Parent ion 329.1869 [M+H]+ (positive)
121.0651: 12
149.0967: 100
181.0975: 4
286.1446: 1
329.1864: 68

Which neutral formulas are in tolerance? C16H31ClF2S (-2.1 ppm), C19H24N2O3 (+2.8 ppm), C14H25ClN6O (+5.4 ppm), C13H25N6O2P (+6.0 ppm), C9H28N8OS2 (-9.5 ppm); 37 CHNOPSFCl formulas within 10 ppm. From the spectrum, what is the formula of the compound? C19H24N2O3. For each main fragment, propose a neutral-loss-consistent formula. 181.0975 C9H13N2O2+, 149.0967 C10H13O+, 121.0651 C8H9O+. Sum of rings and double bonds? 9. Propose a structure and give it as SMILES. COc1ccc(C(C)CN2CCN(C(=O)c3ccco3)CC2)cc1. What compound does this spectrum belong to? 1-(furan-2-carbonyl)-4-[2-(4-methoxyphenyl)propyl]piperazine. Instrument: Bruker timsTOF Pro 2. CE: 20 eV. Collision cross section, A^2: 181.6.
